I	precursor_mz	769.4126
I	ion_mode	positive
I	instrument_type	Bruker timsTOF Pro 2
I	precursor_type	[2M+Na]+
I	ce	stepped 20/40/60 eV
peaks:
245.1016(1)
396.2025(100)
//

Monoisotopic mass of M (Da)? 373.2114
So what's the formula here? C19H27N5O3
Number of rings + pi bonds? 9
